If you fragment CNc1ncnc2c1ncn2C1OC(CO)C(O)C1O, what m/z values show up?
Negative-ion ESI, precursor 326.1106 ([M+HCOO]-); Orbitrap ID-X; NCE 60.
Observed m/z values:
44.9977/76;133.0388/20 <C5H3N5->;148.0623/100 <C6H6N5->
